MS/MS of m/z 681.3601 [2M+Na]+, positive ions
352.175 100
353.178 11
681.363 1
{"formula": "C17H23N5O2", "rdbe": "9", "instrument": "Bruker timsTOF Pro 2", "collision_energy": "20 eV", "ccs": "250.2"}
